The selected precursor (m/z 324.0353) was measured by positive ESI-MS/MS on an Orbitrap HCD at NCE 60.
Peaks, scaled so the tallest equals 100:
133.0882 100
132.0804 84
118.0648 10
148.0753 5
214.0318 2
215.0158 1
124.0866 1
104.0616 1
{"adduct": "[M+H]+", "formula": "C14H13NO4S2", "groups": "carboxylic acid; aniline nitrogen; sulfonamide; benzene ring; thiophene", "smiles": "O=C(O)c1sccc1S(=O)(=O)N1CCCc2ccccc21"}
